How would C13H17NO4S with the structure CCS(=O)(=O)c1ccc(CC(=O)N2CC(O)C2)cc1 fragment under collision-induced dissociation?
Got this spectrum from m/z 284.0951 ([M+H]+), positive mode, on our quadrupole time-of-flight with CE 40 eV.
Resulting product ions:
[74.061,0.10] "C3H8NO+"
[77.040,0.05] "C6H5+"
[90.047,0.07] "C7H6+"
[91.055,0.35] "C7H7+"
[100.040,0.14] "C4H6NO2+"
[103.055,0.04] "C8H7+"
[107.050,1.00]
[118.042,0.04] "C8H6O+"
[119.086,0.08]
[139.022,0.09] "C7H7OS+"
[146.061,0.04] "C9H8NO+"
[155.017,0.03] "C7H7O2S+"
[165.002,0.07] "C8H5O2S+"
[191.095,0.67] "C11H13NO2+"
Ion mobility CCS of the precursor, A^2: 173.4
